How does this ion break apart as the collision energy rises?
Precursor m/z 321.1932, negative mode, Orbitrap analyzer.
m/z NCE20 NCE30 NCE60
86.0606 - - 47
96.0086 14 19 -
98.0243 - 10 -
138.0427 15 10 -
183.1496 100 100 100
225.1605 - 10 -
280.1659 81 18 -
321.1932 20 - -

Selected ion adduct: [M-H]-. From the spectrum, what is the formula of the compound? C16H26N4O3. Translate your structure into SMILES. Cc1noc(C)c1NC(=O)N1CCCC(CNC(=O)C(C)C)C1.
